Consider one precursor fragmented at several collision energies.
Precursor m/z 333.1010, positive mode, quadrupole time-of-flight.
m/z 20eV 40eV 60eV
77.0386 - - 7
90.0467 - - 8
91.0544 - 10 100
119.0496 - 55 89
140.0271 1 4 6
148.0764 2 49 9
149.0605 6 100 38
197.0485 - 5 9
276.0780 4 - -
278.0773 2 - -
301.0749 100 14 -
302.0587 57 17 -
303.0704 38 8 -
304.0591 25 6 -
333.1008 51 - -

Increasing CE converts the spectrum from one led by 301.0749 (C16H14ClN2O2+) to one led by 91.0544 (C7H7+).
What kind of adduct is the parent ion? [M+H]+
Identify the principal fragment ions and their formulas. 302.0587 C16H13ClNO3+; 301.0749 C16H14ClN2O2+; 149.0605 C9H9O2+; 148.0764 C9H10NO+; 119.0496 C8H7O+; 91.0544 C7H7+
MolecularFormula: C17H17ClN2O3
SMILES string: CNC(=O)c1ccc(NCc2cccc(C(=O)OC)c2)cc1Cl
